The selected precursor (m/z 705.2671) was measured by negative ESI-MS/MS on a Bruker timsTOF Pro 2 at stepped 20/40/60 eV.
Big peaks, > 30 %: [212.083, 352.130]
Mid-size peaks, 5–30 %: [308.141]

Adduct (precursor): [2M-H]-. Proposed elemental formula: C19H19N3O4. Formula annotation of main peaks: 352.130 C19H18N3O4-; 308.141 C18H18N3O2-; 212.083 C12H10N3O-. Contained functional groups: carboxylic acid; amide; benzene ring; pyridine. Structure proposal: O=C(Nc1ccc(NC(=O)C2(C(=O)O)CCCC2)cn1)c1ccccc1.
